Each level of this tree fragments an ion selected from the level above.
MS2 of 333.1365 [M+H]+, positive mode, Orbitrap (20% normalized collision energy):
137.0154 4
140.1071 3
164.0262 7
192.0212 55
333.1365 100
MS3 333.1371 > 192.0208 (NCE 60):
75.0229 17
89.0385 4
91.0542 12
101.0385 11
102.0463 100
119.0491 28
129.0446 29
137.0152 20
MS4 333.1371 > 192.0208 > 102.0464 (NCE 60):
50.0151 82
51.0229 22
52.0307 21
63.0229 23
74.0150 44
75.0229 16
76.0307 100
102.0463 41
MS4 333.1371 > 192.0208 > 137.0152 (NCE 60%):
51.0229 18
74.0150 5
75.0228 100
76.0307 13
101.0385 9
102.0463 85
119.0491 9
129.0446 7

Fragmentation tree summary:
C18H22ClN2O2+ -(C8H15NO)-> C10H7ClNO+ -(C2HNO)-> C8H6Cl+
Elemental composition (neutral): C18H21ClN2O2. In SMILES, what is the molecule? Clc1ccc(-c2nc(CN3CCOC4CCCCC43)co2)cc1.
